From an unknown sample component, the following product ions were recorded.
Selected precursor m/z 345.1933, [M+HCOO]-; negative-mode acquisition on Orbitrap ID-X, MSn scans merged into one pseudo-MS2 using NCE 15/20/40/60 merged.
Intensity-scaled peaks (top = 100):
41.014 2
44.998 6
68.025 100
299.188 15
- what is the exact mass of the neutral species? 300.1950
- Ion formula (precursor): C18H25N4O3-
- Determine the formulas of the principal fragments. 299.188 C17H23N4O-; 68.025 C2H2N3-
- Assignment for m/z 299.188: C17H23N4O-
- What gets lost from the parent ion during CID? CH2O2 (formic acid from the adduct) to 299.188
- Anyone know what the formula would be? C17H24N4O
- What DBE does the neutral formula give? 8
- Does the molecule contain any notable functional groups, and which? amide, benzene ring
- Tentative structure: CCCc1ccc(C(=O)NC(Cn2ccnn2)C(C)C)cc1
